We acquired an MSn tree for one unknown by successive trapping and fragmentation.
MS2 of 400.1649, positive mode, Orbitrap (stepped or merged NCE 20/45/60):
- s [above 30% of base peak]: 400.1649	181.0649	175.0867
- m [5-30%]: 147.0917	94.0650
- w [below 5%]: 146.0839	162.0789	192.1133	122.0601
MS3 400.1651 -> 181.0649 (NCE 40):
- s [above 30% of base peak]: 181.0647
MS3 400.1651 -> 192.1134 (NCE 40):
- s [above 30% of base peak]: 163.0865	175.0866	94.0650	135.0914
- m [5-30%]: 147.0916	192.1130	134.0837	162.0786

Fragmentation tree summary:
C24H22N3O3+ -(C11H13N3O2)-> C13H9O+
C24H22N3O3+ -(C14H8O2)-> C10H14N3O+
Q: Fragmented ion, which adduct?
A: [M+H]+
Q: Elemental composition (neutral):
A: C24H21N3O3
Q: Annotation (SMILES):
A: Cn1cc(-c2ccco2)nc1CCNC(=O)C1c2ccccc2Oc2ccccc21
